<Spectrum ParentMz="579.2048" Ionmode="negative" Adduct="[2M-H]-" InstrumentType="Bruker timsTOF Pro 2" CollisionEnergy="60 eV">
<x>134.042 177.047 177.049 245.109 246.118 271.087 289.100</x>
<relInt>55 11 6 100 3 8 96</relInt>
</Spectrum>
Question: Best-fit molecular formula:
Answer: C15H15FN2O3
Question: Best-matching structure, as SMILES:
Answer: O=C(O)C1CCN(C(=O)c2cc3c(F)cccc3[nH]2)CC1
Question: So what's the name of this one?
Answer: 1-(4-fluoro-1H-indole-2-carbonyl)piperidine-4-carboxylic acid
